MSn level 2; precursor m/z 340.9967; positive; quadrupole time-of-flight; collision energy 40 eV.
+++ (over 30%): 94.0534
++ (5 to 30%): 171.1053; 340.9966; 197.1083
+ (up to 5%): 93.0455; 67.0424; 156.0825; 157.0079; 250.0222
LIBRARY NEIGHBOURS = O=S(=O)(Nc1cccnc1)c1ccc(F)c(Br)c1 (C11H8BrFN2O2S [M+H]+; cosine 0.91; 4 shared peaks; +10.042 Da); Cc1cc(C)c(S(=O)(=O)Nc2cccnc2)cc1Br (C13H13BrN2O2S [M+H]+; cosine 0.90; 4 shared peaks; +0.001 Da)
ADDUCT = [M+H]+
FORMULA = C13H13BrN2O2S
FRAGMENTS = 94.0534 C5H6N2+, 93.0455 C5H5N2+
RDBE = 8
SMILES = Cc1cc(Br)c(S(=O)(=O)Nc2cccnc2)cc1C
